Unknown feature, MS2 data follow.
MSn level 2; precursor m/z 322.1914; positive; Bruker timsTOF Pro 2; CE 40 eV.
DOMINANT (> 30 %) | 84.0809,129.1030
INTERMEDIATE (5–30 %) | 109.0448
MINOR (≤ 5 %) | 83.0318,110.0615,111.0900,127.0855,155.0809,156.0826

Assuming [M+H]+, subtracting the adduct gives 322.1914 - 1.0073 = 321.1841 Da for the neutral.
formula_candidates=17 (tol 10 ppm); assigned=C17H24FN3O2; error=-3.5 ppm; rdbe=7
Interpretation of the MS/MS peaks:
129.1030 C6H13N2O+, loss of C11H12FNO
109.0448 C7H6F+, loss of C10H19N3O2; fluorobenzyl
84.0809 C5H10N+, loss of C12H15FN2O2
Confirmed: C1(NC(=O)NCC(C)(C)c2ccc(F)cc2)CCCCNC1=O (C17H24FN3O2).
